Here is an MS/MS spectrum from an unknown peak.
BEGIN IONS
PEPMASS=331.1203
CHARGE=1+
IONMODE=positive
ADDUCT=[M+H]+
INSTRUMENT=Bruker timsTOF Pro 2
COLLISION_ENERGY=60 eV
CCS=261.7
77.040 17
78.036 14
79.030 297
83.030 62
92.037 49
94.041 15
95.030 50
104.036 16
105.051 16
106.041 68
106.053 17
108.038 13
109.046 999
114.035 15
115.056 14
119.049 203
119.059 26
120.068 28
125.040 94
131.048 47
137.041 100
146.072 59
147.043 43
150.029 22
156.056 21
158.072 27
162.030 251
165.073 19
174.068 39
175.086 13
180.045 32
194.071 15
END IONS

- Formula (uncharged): C16H15FN4O3
- Candidate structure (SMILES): C1CC(Oc2cccc(F)c2)CN1C(=O)c1nccnc1C(N)=O
